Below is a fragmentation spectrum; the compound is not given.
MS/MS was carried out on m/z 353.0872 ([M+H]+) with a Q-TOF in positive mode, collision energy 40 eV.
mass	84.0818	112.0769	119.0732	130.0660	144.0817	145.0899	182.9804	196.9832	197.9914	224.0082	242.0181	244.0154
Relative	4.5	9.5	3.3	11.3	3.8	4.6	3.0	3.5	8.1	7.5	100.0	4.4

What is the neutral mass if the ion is [M+H]+? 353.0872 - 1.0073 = 352.0799 Da.
The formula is C16H21BrN2O2 (+3.6 ppm, RDBE 7).
Fragment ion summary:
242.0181 C10H13BrNO+, loss of C6H9NO
224.0082 C10H11BrN+, loss of C6H11NO2
197.9914 C8H9BrN+, loss of C8H13NO2
145.0899 C10H11N+, loss of C6H11BrNO2
130.0660 C9H8N+, loss of C7H14BrNO2
112.0769 C6H10NO+, loss of C10H12BrNO
84.0818 C5H10N+, loss of C11H12BrNO2
Confirmed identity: 2-[2-(2-bromophenyl)morpholine-4-carbonyl]cyclopentan-1-amine, C16H21BrN2O2, NC1CCCC1C(=O)N1CCOC(c2ccccc2Br)C1
